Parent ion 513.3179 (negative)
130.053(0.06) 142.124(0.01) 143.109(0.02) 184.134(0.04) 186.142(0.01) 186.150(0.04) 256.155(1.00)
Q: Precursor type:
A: [2M-H]-
Q: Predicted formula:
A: C13H23NO4
Q: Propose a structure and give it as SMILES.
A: CCCC(CCC)C(=O)N1CCOC(C(=O)O)C1
Q: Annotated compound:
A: 4-(2-propylpentanoyl)morpholine-2-carboxylic acid
Q: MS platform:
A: Bruker timsTOF Pro 2
Q: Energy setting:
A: 60 eV
Q: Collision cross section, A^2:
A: 224.8
